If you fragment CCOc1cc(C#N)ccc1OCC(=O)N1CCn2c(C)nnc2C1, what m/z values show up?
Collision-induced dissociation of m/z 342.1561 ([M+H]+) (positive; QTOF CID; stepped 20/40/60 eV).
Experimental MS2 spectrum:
137.0827 999 C6H9N4+
342.1573 679 C17H20N5O3+
110.0716 149 C5H8N3+
180.1016 81 C10H14NO2+
97.0636 70
96.0559 39 C4H6N3+
84.0555 34 C3H6N3+
165.0770 24 C7H9N4O+
